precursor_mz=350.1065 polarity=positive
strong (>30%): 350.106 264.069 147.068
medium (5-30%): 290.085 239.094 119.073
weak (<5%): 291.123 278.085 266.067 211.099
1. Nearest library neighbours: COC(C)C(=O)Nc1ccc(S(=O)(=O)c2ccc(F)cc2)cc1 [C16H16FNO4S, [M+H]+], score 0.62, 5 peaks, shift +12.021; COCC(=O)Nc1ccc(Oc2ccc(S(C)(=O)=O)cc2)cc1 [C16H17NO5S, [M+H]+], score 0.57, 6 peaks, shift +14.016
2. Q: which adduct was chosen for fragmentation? [M+H]+
3. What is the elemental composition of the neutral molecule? C17H19NO5S
4. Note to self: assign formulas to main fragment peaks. 290.085 C15H16NO3S+; 278.085 C14H16NO3S+; 264.069 C13H14NO3S+; 147.068 C9H9NO+; 119.073 C8H9N+
5. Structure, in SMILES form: COC(C)C(=O)Nc1ccc(Oc2ccc(S(C)(=O)=O)cc2)cc1
6. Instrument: Bruker timsTOF Pro 2
7. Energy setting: 20 eV
8. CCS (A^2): 194.7
